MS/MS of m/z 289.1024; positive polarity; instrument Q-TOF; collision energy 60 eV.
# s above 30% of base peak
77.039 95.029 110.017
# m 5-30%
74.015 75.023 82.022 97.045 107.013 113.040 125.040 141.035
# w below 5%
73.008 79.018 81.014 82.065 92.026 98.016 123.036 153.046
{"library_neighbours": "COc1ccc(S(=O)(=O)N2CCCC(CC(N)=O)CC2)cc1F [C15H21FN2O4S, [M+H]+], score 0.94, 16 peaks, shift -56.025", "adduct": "[M+H]+", "candidate_formulas": "C12H17FN2O3S (+2.5 ppm), C9H22Cl2N4S (+3.1 ppm), C17H14F2O2 (-3.7 ppm); 43 CHNOPSFCl formulas within 10 ppm", "formula": "C12H17FN2O3S", "fragments": "110.017 C6H3FO+, 95.029 C6H4F+, 75.023 C6H3+", "groups": "methoxy; primary amine; sulfonamide; benzene ring; piperidine; aryl fluoride", "name": "(3R)-1-(3-fluoro-4-methoxybenzenesulfonyl)piperidin-3-amine", "smiles": "COc1ccc(S(=O)(=O)N2CCCC(N)C2)cc1F"}
